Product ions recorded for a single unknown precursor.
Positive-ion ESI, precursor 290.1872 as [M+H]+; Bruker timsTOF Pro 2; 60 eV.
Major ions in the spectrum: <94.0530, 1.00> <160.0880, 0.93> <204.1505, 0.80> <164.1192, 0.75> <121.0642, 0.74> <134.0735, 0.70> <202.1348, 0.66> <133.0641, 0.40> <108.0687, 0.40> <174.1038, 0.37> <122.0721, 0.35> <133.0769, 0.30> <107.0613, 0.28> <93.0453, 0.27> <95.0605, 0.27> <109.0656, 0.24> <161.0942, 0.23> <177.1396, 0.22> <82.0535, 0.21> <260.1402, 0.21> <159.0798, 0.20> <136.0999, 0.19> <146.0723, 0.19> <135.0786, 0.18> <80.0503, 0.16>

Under [M+H]+, neutral M equals 290.1872 - 1.0073 = 289.1799 Da.
The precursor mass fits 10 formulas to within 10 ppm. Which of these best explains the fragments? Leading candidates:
C9H23N9S +0.7 ppm, 49%
C14H28NO3P -2.6 ppm, 60%
C16H23N3O2 +3.1 ppm, 100%
C9H20FN9O +8.4 ppm, 86%
C11H21F2N7 -9.4 ppm, 71%
Result: C16H23N3O2 explains the most MS/MS signal at +3.1 ppm, RDBE 7.
Reading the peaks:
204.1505 C12H18N3+, loss of C4H6O2
164.1192 C9H14N3+, loss of C7H10O2
160.0880 C9H10N3+, loss of C7H14O2
121.0642 C8H9O+, loss of C8H15N3O
94.0530 C5H6N2+, loss of C11H18NO2
These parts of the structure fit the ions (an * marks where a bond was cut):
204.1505 *C1CN(c2cc(CCCC)ncn2)CC1*
94.0530 *Cc1cc(*)ncn1
Assigned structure CCCCc1cc(N2CC(C(=O)O)C(C3CC3)C2)ncn1; molecular formula C16H23N3O2.
